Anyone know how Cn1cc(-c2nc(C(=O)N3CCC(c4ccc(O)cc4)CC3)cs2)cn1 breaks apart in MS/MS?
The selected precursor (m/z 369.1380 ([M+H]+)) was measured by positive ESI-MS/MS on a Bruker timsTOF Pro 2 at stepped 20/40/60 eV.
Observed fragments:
120.057 = 40
137.017 = 2
164.028 = 20
192.023 = 97
210.034 = 4
369.139 = 100
CCS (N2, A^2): 196.3
